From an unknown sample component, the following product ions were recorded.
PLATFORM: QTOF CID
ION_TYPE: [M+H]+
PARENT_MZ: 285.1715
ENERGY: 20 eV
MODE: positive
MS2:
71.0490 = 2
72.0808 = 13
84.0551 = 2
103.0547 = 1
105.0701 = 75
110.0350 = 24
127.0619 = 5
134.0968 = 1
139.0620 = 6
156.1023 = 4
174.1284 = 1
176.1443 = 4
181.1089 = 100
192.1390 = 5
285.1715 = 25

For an [M+H]+ ion, the uncharged species has mass 285.1715 - 1.0073 = 284.1642 Da.
We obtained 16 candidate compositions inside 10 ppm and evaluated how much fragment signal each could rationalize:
C16H20N4O +1.8 ppm, 100%
C13H21FN4O2 -2.2 ppm, 100%
C9H17FN10 +7.2 ppm, 81%
Rather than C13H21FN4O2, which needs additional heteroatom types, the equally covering C16H20N4O is selected (+1.8 ppm, RDBE 9).
Main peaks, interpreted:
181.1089 C8H13N4O+, loss of C8H8
176.1443 C12H18N+, loss of C4H3N3O
139.0620 C5H7N4O+, loss of C11H14
127.0619 C4H7N4O+, loss of C12H14
110.0350 C4H4N3O+, loss of C12H17N
105.0701 C8H9+, loss of C8H12N4O
72.0808 C4H10N+, loss of C12H11N3O
Fragment-to-structure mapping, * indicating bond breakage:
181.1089 *N(CC1CC1)C(=O)Nc1cn[nH]c1
176.1443 *N(CC1CC1)C(C)c1ccccc1
139.0620 *CN(*)C(=O)Nc1cn[nH]c1
127.0619 *N(*)C(=O)Nc1cn[nH]c1
Output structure C1CC1CN(C(=O)Nc1cn[nH]c1)C(C)c1ccccc1, formula C16H20N4O.
